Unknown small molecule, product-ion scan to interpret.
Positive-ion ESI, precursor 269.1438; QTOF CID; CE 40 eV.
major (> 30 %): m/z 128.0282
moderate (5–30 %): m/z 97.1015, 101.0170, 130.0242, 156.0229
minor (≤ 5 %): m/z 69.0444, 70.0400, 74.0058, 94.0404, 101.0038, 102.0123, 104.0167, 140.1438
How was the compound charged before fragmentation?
[M+H]+
Candidate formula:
C12H20N4OS
Which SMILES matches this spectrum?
c1nnc(SC(C)C(=O)NC2CCCCCC2)[nH]1
